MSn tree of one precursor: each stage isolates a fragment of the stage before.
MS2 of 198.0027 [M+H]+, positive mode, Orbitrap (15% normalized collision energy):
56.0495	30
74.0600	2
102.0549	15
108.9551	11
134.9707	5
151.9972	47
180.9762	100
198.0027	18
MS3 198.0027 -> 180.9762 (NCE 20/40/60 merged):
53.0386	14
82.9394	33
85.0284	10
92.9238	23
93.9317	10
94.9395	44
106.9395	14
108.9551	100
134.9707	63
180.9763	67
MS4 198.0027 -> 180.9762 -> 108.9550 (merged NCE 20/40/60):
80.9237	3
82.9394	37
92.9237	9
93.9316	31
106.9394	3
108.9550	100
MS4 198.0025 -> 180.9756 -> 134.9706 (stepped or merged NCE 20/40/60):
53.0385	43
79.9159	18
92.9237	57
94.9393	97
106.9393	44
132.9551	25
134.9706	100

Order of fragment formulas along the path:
C5H12NO2Se+ -(H3N)-> C5H9O2Se+ -(C3H4O2)-> C2H5Se+
C5H12NO2Se+ -(H3N)-> C5H9O2Se+ -(CH2O2)-> C4H7Se+
1. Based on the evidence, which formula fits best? C5H11NO2Se
2. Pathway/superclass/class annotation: Amino acids and Peptides / Small peptides
3. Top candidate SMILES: C[Se]CCC(N)C(=O)O
4. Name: L-selenomethionine
